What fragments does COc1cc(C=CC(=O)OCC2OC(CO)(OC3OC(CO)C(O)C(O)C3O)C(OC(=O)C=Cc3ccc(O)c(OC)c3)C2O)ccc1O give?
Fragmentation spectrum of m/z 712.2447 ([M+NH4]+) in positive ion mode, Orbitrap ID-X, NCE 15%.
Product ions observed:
177.0550 0.47 C10H9O3+, 259.0977 0.02, 303.0870 0.47 C16H15O6+, 339.1076 0.05 C16H19O8+, 515.1550 1.00 C26H27O11+
